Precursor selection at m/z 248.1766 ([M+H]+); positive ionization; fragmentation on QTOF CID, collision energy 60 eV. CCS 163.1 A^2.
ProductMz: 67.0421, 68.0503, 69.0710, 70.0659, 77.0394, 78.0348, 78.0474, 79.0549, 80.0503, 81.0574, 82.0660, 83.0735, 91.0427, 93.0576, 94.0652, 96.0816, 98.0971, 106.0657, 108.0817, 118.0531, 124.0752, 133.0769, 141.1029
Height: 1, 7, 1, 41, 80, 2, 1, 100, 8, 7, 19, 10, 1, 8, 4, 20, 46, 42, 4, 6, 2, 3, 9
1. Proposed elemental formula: C14H21N3O
2. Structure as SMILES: CCc1cccc(C(=O)NC2CCN(C)CC2)n1
